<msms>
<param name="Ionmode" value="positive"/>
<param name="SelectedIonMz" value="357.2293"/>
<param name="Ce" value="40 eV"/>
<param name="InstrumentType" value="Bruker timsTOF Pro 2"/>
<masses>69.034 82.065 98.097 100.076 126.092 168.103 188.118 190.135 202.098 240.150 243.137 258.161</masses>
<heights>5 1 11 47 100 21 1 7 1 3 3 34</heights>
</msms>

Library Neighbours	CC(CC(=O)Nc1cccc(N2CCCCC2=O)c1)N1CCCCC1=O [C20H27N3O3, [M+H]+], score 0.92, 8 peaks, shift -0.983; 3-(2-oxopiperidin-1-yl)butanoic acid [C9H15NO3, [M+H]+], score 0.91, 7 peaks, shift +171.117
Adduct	[M+H]+
Candidate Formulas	C20H28N4O2 (+2.2 ppm), C10H29FN10OS (-2.9 ppm), C16H34ClFN2O3 (-6.1 ppm), C13H33FN6S2 (+7.9 ppm), C14H33ClN4O4 (+8.4 ppm); 35 CHNOPSFCl formulas within 10 ppm
Formula	C20H28N4O2
Smiles	CC(CC(=O)Nc1ccc2[nH]c(C(C)(C)C)nc2c1)N1CCCCC1=O
Name	N-(2-tert-butyl-1H-1,3-benzodiazol-5-yl)-3-(2-oxopiperidin-1-yl)butanamide
